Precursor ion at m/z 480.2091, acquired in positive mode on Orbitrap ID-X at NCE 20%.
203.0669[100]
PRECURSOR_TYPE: [M+H]+
Neutral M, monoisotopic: 479.2020
Possible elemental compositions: C27H27F2N3O3 (-0.5 ppm), C24H31ClF5NO (+0.8 ppm), C17H33F4N5O2S2 (+1.3 ppm), C18H30FN5O9 (-1.9 ppm), C16H39Cl2N7OS2 (-3.4 ppm); 115 CHNOPSFCl formulas within 5 ppm
Which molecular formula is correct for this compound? C27H27F2N3O3
Which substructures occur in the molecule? carboxylic acid, tertiary amine, urea, benzene ring, piperazine, aryl fluoride
Which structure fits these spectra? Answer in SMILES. O=C(O)C(Cc1ccccc1)NC(=O)N1CCN(C(c2ccc(F)cc2)c2ccc(F)cc2)CC1
